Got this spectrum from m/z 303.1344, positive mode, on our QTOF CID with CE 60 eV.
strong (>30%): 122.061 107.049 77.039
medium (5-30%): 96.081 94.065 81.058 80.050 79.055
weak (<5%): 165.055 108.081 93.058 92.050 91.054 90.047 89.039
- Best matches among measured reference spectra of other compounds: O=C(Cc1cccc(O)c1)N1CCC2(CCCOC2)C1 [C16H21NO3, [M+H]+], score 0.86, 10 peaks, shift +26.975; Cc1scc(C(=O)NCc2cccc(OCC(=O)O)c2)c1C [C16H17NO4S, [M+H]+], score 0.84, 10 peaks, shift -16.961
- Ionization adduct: [M+H]+
- Neutral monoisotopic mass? 302.1267
- Molecular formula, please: C16H18N2O4
- Indicative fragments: 91.054 = benzyl/tropylium; 77.039 = phenyl
- In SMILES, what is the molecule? Cc1ccc(C(=O)NCc2cccc(OCC(=O)O)c2)n1C
